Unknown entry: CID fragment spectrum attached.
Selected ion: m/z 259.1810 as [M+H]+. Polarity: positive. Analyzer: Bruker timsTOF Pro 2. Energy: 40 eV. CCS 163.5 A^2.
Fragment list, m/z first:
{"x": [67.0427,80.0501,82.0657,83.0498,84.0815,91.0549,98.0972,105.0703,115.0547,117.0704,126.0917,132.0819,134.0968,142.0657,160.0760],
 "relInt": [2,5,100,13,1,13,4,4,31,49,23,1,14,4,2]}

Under [M+H]+, neutral M equals 259.1810 - 1.0073 = 258.1737 Da.
Mass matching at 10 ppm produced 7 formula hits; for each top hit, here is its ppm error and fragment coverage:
C16H22N2O +2.0 ppm, 99%
C13H23FN2O2 -2.5 ppm, 55%
C6H20F2N8O +3.5 ppm, 7%
C9H19FN8 +8.0 ppm, 55%
Of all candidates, C16H22N2O explains the product ions best (+2.0 ppm, RDBE 7).
With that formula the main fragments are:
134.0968 C9H12N+, loss of C7H11NO
126.0917 C7H12NO+, loss of C9H11N
117.0704 C9H9+, loss of C7H14N2O
115.0547 C9H7+, loss of C7H16N2O
105.0703 C8H9+, loss of C8H14N2O
91.0549 C7H7+, loss of C9H16N2O; benzyl/tropylium
83.0498 C5H7O+, loss of C11H16N2
82.0657 C5H8N+, loss of C11H15NO
80.0501 C5H6N+, loss of C11H17NO
Possible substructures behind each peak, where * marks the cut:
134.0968 *NCC1Cc2ccccc21
126.0917 *C(=O)CC1CCNCC1
117.0704 *CC1Cc2ccccc21
115.0547 *CC1Cc2ccccc21
The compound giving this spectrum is N-({bicyclo[4.2.0]octa-1,3,5-trien-7-yl}methyl)-2-(piperidin-4-yl)acetamide, C16H22N2O, SMILES N1CCC(CC(=O)NCC2Cc3ccccc32)CC1.
